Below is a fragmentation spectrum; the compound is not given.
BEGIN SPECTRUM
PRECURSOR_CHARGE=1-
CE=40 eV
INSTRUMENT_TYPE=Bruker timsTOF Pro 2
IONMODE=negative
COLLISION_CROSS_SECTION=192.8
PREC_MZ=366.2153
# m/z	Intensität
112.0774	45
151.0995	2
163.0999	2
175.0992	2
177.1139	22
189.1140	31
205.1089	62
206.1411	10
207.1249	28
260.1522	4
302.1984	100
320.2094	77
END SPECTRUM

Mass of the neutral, [M+HCOO]- basis: 366.2153 - 44.9982 = 321.2171 Da
How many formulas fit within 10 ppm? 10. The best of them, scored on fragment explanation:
C16H27N5O2 +1.9 ppm, 100%
C14H32N3O3P -3.2 ppm, 100%
C15H31NO6 +6.1 ppm, 99%
Coverage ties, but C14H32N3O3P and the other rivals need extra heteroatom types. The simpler C16H27N5O2 is right (+1.9 ppm; RDBE 6).
What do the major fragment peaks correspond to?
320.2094 C16H26N5O2-, loss of formic acid from the adduct (CH2O2)
302.1984 C16H24N5O-, loss of CH4O3
207.1249 C10H15N4O-, loss of C7H13NO3
205.1089 C10H13N4O-, loss of C7H15NO3
189.1140 C10H13N4-, loss of C7H15NO4
177.1139 C9H13N4-, loss of C8H15NO4
112.0774 C6H10NO-, loss of C11H18N4O3
With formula C16H27N5O2, the structure that explains the spectrum is CC1CC(C(=O)NCC2CC(c3nnc(N(C)C)[nH]3)CC2O)C1.
